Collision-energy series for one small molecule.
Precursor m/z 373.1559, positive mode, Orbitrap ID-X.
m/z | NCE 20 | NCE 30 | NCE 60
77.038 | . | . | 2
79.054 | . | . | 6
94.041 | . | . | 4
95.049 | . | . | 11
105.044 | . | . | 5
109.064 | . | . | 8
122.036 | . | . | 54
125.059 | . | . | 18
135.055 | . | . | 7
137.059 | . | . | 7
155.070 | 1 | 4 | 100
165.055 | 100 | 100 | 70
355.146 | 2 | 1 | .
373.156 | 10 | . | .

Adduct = [M+H]+
Fragments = 165.055 C9H9O3+, 125.059 C7H9O2+, 122.036 C7H6O2+, 95.049 C6H7O+
Formula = C20H21FN2O4
Smiles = COc1cc(OC)cc(C(=O)NCC2CC(=O)N(c3ccc(F)cc3)C2)c1
